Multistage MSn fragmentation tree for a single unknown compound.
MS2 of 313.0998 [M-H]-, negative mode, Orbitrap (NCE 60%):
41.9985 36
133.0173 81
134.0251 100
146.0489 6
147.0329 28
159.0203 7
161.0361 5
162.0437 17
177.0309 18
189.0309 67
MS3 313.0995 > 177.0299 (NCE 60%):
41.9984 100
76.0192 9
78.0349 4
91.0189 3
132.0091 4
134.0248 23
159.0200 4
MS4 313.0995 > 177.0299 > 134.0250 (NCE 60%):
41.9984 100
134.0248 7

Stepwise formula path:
C17H14FN2O3- -(C9H9F)-> C8H5N2O3- -(CHNO)-> C7H4NO2-
FORMULA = C17H15FN2O3
SMILES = CC(CNC(=O)c1cccc2[nH]c(=O)oc12)c1cccc(F)c1
